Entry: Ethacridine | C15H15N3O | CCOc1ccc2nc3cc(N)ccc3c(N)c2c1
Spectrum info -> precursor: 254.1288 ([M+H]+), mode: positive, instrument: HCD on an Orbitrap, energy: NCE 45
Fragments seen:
> 197.0945 0.65 <C12H11N3+>
> 198.1023 0.06 <C12H12N3+>
> 225.0895 0.21 <C13H11N3O+>
> 226.0972 1.00 <C13H12N3O+>
> 254.1283 0.14 <C15H16N3O+>
